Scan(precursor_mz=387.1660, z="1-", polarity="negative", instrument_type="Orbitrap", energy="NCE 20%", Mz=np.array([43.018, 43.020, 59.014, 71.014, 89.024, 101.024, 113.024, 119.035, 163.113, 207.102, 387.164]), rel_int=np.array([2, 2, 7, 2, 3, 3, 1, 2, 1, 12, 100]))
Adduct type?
[M-H]-
So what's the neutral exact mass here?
388.1733
What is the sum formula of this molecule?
C18H28O9
For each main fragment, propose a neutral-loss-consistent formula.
207.102 C12H15O3-; 89.024 C3H5O3-; 59.014 C2H3O2-
Class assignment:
Lipids and lipid-like molecules > Fatty Acyls > Fatty acyl glycosides
Deduced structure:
C(=O)(O)CC1CCC(=O)C1CC=CCCOC1OC(CO)C(O)C(O)C1O
